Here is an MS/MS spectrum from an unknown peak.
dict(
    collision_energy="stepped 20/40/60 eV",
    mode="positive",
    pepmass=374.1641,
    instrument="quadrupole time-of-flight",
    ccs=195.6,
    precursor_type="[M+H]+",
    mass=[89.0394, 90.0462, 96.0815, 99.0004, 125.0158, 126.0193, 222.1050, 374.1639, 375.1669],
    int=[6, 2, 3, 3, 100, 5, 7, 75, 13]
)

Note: [M+H]+ assumed; M = 374.1641 - 1.0073 = 373.1568 Da.
10 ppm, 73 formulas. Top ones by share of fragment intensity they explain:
C18H23N5O2S -1.1 ppm, 91%
C12H22F3N5O5 -1.3 ppm, 91%
C15H21F2N5O4 +1.8 ppm, 91%
C20H24ClN3O2 +3.0 ppm, 91%
Explained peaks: C20H24ClN3O2 ties C18H23N5O2S. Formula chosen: C20H24ClN3O2 (+3.0 ppm, RDBE 10).
Major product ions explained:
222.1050 C13H17ClN+, loss of C7H8N2O2
125.0158 C7H6Cl+, loss of C13H19N3O2; chlorobenzyl
96.0815 C6H10N+, loss of C14H15ClN2O2
89.0394 C7H5+, loss of C13H20ClN3O2
The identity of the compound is c1ccc(Cl)c(CN2CCC(CNC(=O)c3cc(C4CC4)no3)CC2)c1, formula C20H24ClN3O2.
